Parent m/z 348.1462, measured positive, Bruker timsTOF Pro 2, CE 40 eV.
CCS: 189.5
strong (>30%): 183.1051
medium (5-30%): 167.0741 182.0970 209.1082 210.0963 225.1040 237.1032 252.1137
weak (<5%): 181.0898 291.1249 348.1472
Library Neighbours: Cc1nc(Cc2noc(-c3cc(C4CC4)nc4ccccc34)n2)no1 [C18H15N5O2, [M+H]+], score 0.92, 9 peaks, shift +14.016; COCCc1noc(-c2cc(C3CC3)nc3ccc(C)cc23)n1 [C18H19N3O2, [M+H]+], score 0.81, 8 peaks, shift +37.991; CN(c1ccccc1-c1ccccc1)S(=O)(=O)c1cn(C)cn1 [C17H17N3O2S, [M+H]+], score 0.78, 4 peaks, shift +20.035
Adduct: [M+H]+
Formula: C19H17N5O2
Precursor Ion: C19H18N5O2+
Smiles: Cc1ccc2nc(C3CC3)cc(-c3nc(Cc4noc(C)n4)no3)c2c1
